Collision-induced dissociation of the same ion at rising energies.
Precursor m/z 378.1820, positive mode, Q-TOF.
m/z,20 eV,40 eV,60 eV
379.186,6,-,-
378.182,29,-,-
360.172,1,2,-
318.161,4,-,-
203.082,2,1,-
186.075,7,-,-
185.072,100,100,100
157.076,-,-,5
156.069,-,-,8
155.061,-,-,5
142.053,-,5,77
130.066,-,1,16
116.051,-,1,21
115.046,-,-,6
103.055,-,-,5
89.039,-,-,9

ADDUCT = [M+H]+
FORMULA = C22H23N3O3
SMILES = COC(=O)C(C)(C)c1ccc(NC(=O)c2cc(C)n(-c3ccccc3)n2)cc1
NAME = methyl 2-methyl-2-[4-(5-methyl-1-phenyl-1H-pyrazole-3-amido)phenyl]propanoate
